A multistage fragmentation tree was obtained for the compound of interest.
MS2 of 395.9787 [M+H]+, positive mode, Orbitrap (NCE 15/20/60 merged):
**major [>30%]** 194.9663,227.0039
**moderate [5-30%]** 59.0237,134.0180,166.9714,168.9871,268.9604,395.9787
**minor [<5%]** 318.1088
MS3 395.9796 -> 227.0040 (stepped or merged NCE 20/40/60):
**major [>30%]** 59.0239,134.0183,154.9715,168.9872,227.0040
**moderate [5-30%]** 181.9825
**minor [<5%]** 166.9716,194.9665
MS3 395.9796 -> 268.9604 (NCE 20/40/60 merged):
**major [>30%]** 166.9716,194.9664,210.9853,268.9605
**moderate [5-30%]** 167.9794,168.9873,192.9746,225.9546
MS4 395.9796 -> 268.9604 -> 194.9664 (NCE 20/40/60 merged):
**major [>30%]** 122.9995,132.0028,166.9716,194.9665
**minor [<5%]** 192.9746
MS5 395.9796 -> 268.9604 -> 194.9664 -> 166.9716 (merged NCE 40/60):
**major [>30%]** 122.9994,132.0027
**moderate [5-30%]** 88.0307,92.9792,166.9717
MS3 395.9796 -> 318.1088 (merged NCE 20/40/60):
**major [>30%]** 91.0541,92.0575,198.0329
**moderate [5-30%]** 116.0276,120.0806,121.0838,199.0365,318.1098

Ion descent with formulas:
C16H12Cl2N3OS2+ -(C7H4ClNS)-> C9H8ClN2OS+
C16H12Cl2N3OS2+ -(C6H6ClN)-> C10H6ClN2OS2+ -(CH2N2S)-> C9H4ClOS+ -(CO)-> C8H4ClS+
Q: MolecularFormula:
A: C16H11Cl2N3OS2
Q: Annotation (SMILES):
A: Clc1c(C(=O)NNC(=S)Nc2ccc(Cl)cc2)sc2ccccc12
